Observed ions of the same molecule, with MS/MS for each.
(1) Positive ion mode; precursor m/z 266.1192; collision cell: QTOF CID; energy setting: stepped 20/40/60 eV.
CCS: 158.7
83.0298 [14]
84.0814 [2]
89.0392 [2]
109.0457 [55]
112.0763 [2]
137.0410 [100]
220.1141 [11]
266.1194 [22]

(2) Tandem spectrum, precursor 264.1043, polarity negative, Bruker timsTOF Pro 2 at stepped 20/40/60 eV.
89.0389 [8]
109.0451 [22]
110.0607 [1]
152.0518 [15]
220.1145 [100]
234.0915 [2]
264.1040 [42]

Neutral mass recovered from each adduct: 265.1119 from 266.1192 as [M+H]+, 265.1116 from 264.1043 as [M-H]-.
So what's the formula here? C14H16FNO3. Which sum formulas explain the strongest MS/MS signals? from the [M+H]+ precursor, 220.1141 C13H15FNO+; 137.0410 C8H6FO+; 109.0457 C7H6F+. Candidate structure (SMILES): Cc1ccc(C(=O)N2CCC(C)(C(=O)O)C2)cc1F.
